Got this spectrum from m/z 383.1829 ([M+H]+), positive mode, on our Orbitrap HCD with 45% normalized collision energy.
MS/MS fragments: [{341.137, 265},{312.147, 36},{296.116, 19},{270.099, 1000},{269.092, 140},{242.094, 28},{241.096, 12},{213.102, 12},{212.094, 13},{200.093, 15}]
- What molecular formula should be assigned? C19H22N6O3
- Candidate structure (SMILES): CC(Oc1ccc2c(c1)OCCn1cc(-c3ncnn3C(C)C)nc1-2)C(N)=O
